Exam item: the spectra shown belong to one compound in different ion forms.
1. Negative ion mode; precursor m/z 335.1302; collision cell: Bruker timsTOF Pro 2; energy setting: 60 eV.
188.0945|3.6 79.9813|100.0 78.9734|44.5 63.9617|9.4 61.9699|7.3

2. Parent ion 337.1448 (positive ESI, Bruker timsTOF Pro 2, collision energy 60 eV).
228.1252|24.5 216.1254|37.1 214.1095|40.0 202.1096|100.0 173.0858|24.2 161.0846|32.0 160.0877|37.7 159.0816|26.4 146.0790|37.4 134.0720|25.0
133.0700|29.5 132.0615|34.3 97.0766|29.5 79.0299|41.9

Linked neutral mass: 336.1375 from 335.1302 as [M-H]-; 336.1375 from 337.1448 as [M+H]+
MolecularFormula: C14H20N6O2S. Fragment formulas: from the [M-H]- precursor, 188.0945 C9H10N5-, 79.9813 H2NO2S-, 78.9734 HNO2S-, 63.9617 O2S-, 61.9699 NOS-. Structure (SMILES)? Cc1cc(C)n(-c2ccc(N3CCC(S(N)(=O)=O)CC3)nn2)n1.
